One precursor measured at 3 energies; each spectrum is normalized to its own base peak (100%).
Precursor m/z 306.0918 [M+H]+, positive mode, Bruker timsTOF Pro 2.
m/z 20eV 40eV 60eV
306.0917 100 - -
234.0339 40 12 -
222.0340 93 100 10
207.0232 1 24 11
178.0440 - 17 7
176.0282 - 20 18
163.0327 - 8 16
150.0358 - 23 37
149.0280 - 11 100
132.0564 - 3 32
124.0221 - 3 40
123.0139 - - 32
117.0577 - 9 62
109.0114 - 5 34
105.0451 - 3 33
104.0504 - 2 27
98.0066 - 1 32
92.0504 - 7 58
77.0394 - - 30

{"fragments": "234.0339 C10H8N3O2S+; 222.0340 C9H8N3O2S+; 178.0440 C8H8N3S+; 176.0282 C8H6N3S+; 117.0577 C8H7N+; 105.0451 C6H5N2+; 104.0504 C7H6N+; 92.0504 C6H6N+", "formula": "C14H15N3O3S", "smiles": "O=C(O)c1cnc(C=Cc2ccnn2C2CCOCC2)s1"}
